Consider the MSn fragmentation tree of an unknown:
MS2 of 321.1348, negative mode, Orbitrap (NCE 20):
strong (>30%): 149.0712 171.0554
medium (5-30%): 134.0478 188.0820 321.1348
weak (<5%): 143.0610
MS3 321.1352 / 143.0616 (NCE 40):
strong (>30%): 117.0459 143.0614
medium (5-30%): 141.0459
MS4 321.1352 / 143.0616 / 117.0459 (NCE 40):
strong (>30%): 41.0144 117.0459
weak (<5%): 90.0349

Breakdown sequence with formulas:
C18H17N4O2-, minus C9H10N2O2 gives C9H7N2-, minus C2H2 gives C7H5N2-
adduct: [M-H]-
formula: C18H18N4O2
smiles: COc1ccc(C=NNC(=O)CCc2nc3ccccc3[nH]2)cc1
name: 3-(1H-benzimidazol-2-yl)-N'-(4-methoxybenzylidene)propanohydrazide
